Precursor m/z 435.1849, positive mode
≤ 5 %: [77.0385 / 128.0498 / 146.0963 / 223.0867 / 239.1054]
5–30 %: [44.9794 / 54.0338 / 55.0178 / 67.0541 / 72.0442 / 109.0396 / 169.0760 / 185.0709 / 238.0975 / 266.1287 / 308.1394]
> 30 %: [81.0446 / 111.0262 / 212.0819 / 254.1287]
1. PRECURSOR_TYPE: [M+H]+
2. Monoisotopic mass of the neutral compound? 434.1776
3. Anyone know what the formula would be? C24H26N4O2S
4. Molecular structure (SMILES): CC(C)c1ccc(-c2cc3c(=O)n(CCC(=O)NCCc4cccs4)ccn3n2)cc1
5. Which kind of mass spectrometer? Orbitrap ID-X, MSn scans merged into one pseudo-MS2
6. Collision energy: stepped or merged NCE 20/30/40/60
